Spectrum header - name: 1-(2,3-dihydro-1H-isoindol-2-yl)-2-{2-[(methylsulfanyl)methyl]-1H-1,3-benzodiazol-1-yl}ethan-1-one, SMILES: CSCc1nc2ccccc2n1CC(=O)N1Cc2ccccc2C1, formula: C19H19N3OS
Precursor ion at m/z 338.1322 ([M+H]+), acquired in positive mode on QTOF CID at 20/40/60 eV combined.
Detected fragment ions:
msms = {77.0399: (3, "C6H5+"), 92.0506: 9, 105.0710: (21, "C8H9+"), 118.0659: (4, "C8H8N+"), 130.0659: (4, "C9H8N+"), 132.0815: (8, "C9H10N+"), 145.0772: (100, "C9H9N2+"), 221.1083: 3, 262.1346: (3, "C17H16N3+"), 290.1300: (10, "C18H16N3O+"), 338.1331: (92, "C19H20N3OS+")}
